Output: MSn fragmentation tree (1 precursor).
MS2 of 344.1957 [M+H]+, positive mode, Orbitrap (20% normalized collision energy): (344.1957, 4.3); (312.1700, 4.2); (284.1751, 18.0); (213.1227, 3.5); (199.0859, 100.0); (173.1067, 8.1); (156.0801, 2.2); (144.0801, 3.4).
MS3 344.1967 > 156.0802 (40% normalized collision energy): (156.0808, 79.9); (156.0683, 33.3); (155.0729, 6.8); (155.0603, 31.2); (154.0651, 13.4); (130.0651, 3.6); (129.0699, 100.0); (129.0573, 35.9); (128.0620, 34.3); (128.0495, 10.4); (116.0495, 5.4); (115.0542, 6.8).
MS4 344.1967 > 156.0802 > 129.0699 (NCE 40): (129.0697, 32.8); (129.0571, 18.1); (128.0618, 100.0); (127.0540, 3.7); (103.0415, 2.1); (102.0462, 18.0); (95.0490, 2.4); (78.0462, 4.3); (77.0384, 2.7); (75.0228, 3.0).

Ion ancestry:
C19H26N3O3+ -(C8H16N2O3)-> C11H10N+ -(CHN)-> C10H9+
FORMULA	C19H25N3O3
SMILES	COC(=O)C(CC(C)C)NC(=O)N1CCc2c([nH]c3ccccc23)C1
